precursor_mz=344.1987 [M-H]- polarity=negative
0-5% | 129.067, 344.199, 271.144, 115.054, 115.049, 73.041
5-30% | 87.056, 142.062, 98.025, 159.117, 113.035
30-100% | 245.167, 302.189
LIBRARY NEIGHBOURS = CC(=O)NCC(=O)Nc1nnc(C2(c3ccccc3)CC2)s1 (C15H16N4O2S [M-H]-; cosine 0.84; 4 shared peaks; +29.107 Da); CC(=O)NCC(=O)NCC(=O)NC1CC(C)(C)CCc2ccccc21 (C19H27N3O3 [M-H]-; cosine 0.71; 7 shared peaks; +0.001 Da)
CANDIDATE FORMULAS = C19H27N3O3 (+2.1 ppm), C16H31ClF3NO (+3.9 ppm), C19H30ClF2N (+7.2 ppm), C24H27NO (-9.5 ppm); 27 CHNOPSFCl formulas within 10 ppm
FORMULA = C19H27N3O3
PRECURSOR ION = C19H26N3O3-
NEUTRAL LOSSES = C2H2O (ketene) to 302.189
NAME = 2-acetamido-N-[({[1-(3-methylphenyl)cyclopentyl]methyl}carbamoyl)methyl]acetamide
SMILES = CC(=O)NCC(=O)NCC(=O)NCC1(c2cccc(C)c2)CCCC1
INSTRUMENT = Bruker timsTOF Pro 2
COLLISION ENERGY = 40 eV
CCS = 188.1
